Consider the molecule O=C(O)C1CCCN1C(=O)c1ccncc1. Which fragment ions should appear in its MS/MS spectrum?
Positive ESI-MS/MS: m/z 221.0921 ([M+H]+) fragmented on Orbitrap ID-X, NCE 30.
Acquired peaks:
70.0650 <0.103> C4H8N+
80.0493 <0.198> C5H6N+
108.0442 <0.154> C6H6NO+
121.0758 <0.028> C7H9N2+
149.0707 <0.052> C8H9N2O+
149.1071 <0.033> C9H13N2+
177.1020 <1.000> C10H13N2O+
221.0918 <0.334> C11H13N2O3+
